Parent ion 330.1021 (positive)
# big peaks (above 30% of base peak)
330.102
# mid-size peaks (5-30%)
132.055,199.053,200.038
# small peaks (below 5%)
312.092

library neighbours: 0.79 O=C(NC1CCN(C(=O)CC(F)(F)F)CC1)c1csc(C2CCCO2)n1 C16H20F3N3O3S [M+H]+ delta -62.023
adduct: [M+H]+
candidate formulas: C13H9F2N9 (-0.2 ppm), C15H15N5O2S (+0.5 ppm), C13H17FN3O4P (+2.3 ppm), C10H10F3N9O (-3.7 ppm), C13H20N3O3PS (-4.5 ppm); 30 CHNOPSFCl formulas within 5 ppm
formula: C15H15N5O2S
rdbe: 11
smiles: O=C(NCc1nc2ncccc2[nH]1)c1csc(C2CCCO2)n1
instrument: Orbitrap ID-X
collision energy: 20% (normalized)
